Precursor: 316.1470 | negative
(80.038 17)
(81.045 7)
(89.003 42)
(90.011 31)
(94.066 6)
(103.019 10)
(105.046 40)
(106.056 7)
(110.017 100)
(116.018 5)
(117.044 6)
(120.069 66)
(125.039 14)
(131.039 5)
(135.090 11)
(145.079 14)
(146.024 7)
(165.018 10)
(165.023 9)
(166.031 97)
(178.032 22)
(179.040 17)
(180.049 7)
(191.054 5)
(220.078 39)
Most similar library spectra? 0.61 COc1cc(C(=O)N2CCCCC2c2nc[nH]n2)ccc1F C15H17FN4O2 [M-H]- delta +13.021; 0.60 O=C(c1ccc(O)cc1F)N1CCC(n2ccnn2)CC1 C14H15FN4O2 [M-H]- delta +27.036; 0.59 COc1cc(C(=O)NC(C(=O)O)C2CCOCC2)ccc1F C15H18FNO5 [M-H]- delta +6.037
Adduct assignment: [M-H]-
Formulas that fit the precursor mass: C17H20FN3O2 (+1.0 ppm), C16H25ClFNO2 (-4.8 ppm), C9H25ClFN7S (-6.9 ppm); 29 CHNOPSFCl formulas within 10 ppm
What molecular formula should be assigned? C17H20FN3O2
Precursor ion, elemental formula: C17H19FN3O2-
Which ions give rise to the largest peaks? 220.078 C12H11FNO2-; 166.031 C8H5FNO2-; 120.069 C7H8N2-; 105.046 C6H5N2-; 89.003 C6HO-
Connectivity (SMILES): COc1cc(C(=O)N2CCC(Cc3ncc[nH]3)CC2)ccc1F
Compound: 1-(4-fluoro-3-methoxybenzoyl)-4-[(1H-imidazol-2-yl)methyl]piperidine
Instrument: Bruker timsTOF Pro 2
Collision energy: 60 eV
Collision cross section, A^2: 183.9
